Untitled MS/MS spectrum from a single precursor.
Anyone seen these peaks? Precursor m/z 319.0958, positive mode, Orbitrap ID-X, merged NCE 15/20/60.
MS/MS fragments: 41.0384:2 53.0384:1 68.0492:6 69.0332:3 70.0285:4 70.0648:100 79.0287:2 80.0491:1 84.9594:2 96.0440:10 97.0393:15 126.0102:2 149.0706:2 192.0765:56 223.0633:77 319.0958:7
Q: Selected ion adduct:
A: [M+H]+
Q: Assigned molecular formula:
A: C15H15ClN4O2
Q: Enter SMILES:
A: O=C(Nc1ccc(Cl)cc1)N1CCC(Oc2ccncn2)C1
Q: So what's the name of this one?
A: N-(4-chlorophenyl)-3-(pyrimidin-4-yloxy)pyrrolidine-1-carboxamide
